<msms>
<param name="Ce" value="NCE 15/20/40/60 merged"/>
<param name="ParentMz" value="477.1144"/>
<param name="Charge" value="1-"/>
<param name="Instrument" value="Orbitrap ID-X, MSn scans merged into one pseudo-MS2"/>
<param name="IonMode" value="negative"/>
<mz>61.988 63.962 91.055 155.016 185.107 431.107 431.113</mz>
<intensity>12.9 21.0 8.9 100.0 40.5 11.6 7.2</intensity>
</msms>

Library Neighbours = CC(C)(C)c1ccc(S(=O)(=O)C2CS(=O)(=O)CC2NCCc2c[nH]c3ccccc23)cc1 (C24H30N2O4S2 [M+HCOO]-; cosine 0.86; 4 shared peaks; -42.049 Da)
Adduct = [M+HCOO]-
Neutral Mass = 432.1177
Formula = C21H24N2O4S2
Fragments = 431.107 C21H23N2O4S2-; 185.107 C12H13N2-; 155.016 C7H7O2S-; 91.055 C7H7-; 63.962 O2S-
Smiles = Cc1ccc(S(=O)(=O)C2CS(=O)(=O)CC2NCCc2c[nH]c3ccccc23)cc1
